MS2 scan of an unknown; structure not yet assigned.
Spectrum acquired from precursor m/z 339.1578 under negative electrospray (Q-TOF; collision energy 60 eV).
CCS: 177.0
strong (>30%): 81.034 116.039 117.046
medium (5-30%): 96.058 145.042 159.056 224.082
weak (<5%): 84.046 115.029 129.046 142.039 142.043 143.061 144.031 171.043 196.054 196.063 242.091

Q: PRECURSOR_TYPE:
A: [M-H]-
Q: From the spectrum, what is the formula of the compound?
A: C17H20N6O2
Q: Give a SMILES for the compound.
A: c1ccc2cn[nH]c2c1C(=O)N1CCCC(O)(Cc2nncn2C)C1
